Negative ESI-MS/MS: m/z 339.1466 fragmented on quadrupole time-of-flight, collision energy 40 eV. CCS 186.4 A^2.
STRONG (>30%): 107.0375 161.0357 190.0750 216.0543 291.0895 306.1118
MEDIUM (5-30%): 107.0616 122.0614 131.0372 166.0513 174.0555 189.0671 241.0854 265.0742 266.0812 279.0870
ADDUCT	[M-H]-
FORMULA	C18H20N4O3
SMILES	COc1ccc(NC(=O)c2cc(C3CC3)[nH]n2)c(C(=O)NC2CC2)c1
NAME	5-cyclopropyl-N-[2-(cyclopropylcarbamoyl)-4-methoxyphenyl]-1H-pyrazole-3-carboxamide
